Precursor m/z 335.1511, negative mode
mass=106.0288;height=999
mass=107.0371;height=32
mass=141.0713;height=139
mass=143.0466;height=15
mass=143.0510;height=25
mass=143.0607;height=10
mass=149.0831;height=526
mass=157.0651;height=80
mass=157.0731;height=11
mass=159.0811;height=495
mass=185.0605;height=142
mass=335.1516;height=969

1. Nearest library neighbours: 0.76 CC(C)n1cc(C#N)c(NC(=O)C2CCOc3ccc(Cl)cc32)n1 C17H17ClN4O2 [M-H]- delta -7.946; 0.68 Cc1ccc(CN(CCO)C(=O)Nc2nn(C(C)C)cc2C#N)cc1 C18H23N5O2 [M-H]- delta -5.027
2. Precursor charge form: [M-H]-
3. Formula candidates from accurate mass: C19H20N4O2 (-0.7 ppm), C12H25FN6S2 (+5.2 ppm), C17H25N2O3P (-5.7 ppm), C17H19F3N4 (+6.5 ppm), C11H25ClN8S (-8.2 ppm); 42 CHNOPSFCl formulas within 10 ppm
4. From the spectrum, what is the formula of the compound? C19H20N4O2
5. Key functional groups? amide; nitrile; benzene ring; pyrazole
6. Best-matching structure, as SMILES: CC(C)n1cc(C#N)c(NC(=O)C2CC23CCOc2ccccc23)n1
7. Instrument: Bruker timsTOF Pro 2
8. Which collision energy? stepped 20/40/60 eV
9. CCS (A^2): 187.3
